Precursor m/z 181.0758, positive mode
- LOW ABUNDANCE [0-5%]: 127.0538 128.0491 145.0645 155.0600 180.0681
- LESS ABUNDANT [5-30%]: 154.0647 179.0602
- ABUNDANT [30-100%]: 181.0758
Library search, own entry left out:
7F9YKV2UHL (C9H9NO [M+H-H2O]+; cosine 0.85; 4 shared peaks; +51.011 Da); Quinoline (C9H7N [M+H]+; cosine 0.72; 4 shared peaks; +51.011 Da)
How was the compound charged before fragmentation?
[M+H]+
Formulas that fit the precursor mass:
C12H8N2 (-1.2 ppm)
Which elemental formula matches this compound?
C12H8N2
Ring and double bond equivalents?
10
Annotated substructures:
benzene ring, pyridine
Compound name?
1,10-phenanthroline
What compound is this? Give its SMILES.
c1cnc2c(c1)ccc1cccnc12
Instrument:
Orbitrap ID-X
CE:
NCE 60%
